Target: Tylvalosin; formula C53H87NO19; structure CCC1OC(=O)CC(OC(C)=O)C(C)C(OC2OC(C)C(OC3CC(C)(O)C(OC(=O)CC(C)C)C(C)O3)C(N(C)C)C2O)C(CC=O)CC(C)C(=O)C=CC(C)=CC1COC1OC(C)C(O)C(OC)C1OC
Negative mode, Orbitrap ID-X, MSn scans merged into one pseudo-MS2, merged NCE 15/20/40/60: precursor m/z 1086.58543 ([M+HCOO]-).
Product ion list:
561.30522 : 999 | 157.08657 : 955 C8H13O3- | 115.07629 : 568 C6H11O2- | 129.09182 : 419 C7H13O2- | 201.11274 : 369 C10H17O4- | 245.13905 : 283 C12H21O5-
